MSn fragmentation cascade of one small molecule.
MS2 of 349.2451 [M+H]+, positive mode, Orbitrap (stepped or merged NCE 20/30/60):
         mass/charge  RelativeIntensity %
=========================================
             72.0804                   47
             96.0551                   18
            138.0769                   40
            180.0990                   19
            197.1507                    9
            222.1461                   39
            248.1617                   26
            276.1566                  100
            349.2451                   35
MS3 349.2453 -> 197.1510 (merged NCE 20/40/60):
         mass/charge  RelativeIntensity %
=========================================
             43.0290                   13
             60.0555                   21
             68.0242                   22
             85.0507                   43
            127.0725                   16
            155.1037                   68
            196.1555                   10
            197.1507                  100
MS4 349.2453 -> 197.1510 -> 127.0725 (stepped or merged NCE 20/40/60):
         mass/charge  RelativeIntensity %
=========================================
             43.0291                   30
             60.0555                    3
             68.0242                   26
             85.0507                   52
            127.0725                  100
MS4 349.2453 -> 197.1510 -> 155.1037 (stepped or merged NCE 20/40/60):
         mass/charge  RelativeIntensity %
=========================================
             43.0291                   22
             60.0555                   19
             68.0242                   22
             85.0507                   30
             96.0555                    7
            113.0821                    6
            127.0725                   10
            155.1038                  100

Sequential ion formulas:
C16H29N8O+ -(C8H12N2O)-> C8H17N6+ -(C3H6)-> C5H11N6+
1. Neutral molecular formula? C16H28N8O
2. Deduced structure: CCNc1nc(NC(C)C)nc(N(C#N)C(C)C(=O)N(CC)CC)n1
